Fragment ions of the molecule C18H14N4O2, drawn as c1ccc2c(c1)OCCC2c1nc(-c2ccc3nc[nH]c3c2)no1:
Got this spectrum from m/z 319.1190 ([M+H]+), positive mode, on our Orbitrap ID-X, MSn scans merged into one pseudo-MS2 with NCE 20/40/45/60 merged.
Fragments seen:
144.0556:1.00, 319.1192:0.94, 90.0338:0.33, 160.0505:0.27, 159.0665:0.20, 117.0447:0.18, 118.0525:0.18, 63.0229:0.08
